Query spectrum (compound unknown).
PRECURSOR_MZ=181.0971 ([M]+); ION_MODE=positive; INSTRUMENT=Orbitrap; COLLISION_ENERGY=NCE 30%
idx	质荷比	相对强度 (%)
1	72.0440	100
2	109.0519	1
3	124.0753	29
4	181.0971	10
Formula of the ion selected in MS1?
C9H13N2O2+
Fragment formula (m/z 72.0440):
C3H6NO+
What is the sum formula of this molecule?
C9H13N2O2+
Annotated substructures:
carbamate, pyridine
Elucidated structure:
CN(C)C(=O)Oc1ccc[n+](C)c1
Compound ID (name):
pyridostigmine
